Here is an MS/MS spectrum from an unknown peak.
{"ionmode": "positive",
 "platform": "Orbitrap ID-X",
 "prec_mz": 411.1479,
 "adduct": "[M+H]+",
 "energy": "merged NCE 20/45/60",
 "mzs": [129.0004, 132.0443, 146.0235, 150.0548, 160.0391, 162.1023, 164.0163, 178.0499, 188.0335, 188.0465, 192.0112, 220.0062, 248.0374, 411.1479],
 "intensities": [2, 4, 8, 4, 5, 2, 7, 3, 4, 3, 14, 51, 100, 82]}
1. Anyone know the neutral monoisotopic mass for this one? 410.1413
2. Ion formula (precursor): C21H23N4O3S+
3. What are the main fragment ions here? 248.0374 C12H10NO3S+, 220.0062 C10H6NO3S+, 192.0112 C9H6NO2S+
4. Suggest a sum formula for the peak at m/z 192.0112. C9H6NO2S+
5. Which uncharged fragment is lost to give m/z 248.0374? C9H13N3
6. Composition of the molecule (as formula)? C21H22N4O3S
7. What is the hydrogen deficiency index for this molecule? 13
8. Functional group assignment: amide, aniline nitrogen, thioether, benzene ring, pyridine, piperazine
9. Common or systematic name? N-{3-[4-(PYRIDIN-2-YL)PIPERAZINE-1-CARBONYL]PHENYL}-5,6-DIHYDRO-1,4-OXATHIINE-2-CARBOXAMIDE
10. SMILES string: O=C(Nc1cccc(C(=O)N2CCN(c3ccccn3)CC2)c1)C1=CSCCO1
